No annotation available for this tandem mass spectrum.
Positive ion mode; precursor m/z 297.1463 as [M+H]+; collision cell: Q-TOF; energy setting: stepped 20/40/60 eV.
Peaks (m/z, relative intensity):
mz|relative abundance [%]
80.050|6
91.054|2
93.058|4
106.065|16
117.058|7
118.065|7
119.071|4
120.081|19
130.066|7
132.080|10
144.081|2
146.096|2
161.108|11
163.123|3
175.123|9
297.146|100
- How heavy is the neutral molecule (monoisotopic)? 296.1386
- Major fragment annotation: 161.108 C10H13N2+; 120.081 C8H10N+; 106.065 C7H8N+
- What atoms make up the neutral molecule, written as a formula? C15H16N6O
- DBE: 11
- Identify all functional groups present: amide, nitrile, pyridine, piperidine
- What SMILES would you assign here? N#Cc1ncn(CC(=O)N2CCC(c3ccncc3)CC2)n1
